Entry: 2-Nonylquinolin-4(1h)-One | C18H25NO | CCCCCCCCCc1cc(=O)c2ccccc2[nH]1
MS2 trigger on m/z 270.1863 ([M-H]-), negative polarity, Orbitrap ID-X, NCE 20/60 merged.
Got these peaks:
abundant (> 30 %): [157.0530 270.1862]
less abundant (5–30 %): [158.0608 170.0608]
low abundance (≤ 5 %): [143.0373 184.0764]
